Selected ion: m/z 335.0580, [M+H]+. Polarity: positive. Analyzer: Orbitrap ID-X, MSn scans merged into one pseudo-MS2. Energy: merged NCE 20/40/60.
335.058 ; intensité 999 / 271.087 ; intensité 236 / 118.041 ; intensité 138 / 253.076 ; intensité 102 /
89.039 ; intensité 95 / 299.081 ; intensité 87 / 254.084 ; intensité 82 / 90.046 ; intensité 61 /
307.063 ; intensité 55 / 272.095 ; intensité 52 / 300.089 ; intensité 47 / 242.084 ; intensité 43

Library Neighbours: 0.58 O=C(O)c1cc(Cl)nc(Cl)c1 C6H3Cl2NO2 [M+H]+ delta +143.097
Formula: C19H11ClN2O2
Groups: nitrile, benzene ring, pyridine, aryl chloride
Smiles: N#Cc1c(-c2ccccc2Cl)c2c([nH]c1=O)-c1ccccc1OC2
